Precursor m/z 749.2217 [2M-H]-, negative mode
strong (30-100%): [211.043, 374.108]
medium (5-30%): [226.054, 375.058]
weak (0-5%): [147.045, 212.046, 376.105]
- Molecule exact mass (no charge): 375.1140
- MolecularFormula: C19H21NO5S
- Write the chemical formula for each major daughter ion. 374.108 C19H20NO5S-, 226.054 C10H12NO3S-, 211.043 C10H11O3S-
- What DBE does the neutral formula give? 10
- Deduced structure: CC1(C)Cc2cc(S(=O)(=O)NC(Cc3ccccc3)C(=O)O)ccc2O1
- Which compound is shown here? (2S)-2-(2,2-dimethyl-2,3-dihydro-1-benzofuran-5-sulfonamido)-3-phenylpropanoic acid
- Which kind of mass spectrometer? Bruker timsTOF Pro 2
- Which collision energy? stepped 20/40/60 eV
- CCS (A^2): 256.6
